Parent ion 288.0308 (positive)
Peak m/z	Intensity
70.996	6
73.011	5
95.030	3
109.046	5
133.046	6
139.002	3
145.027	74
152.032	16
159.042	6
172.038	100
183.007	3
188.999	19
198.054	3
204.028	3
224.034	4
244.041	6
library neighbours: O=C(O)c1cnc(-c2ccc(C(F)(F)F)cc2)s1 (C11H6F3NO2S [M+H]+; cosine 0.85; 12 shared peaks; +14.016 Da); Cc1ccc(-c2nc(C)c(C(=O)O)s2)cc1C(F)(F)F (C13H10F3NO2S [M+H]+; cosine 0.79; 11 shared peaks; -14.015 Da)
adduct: [M+H]+
neutral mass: 287.0228
formula: C12H8F3NO2S
fragments: 244.041 C11H9F3NS+; 224.034 C11H8F2NS+; 145.027 C7H4F3+
smiles: Cc1nc(-c2ccc(C(F)(F)F)cc2)sc1C(=O)O
instrument: Bruker timsTOF Pro 2
collision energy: 60 eV
ccs: 160.1
